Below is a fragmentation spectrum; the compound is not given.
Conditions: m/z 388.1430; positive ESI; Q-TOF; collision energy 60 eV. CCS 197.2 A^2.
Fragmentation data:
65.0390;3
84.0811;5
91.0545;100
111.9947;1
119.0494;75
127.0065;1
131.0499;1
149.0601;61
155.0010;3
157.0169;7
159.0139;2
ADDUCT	[M+H]+
FORMULA	C20H22ClN3O3
SMILES	CC(Nc1ncc(C(=O)N2CCCCC2)cc1Cl)c1ccc2c(c1)OCO2
